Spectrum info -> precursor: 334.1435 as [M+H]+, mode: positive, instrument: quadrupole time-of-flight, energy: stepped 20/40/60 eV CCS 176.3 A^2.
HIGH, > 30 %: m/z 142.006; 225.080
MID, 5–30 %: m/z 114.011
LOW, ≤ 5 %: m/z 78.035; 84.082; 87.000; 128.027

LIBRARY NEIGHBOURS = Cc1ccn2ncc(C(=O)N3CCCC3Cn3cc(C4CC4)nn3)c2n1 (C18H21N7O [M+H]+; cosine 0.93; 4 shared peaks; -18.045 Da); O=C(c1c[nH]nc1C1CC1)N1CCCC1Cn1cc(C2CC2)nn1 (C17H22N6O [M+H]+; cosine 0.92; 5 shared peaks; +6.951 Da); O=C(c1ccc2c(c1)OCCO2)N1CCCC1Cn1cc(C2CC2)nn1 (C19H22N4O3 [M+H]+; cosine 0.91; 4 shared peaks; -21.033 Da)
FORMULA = C16H20ClN5O
SMILES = Cn1cc(Cl)cc1C(=O)N1CCCC1Cn1cc(C2CC2)nn1
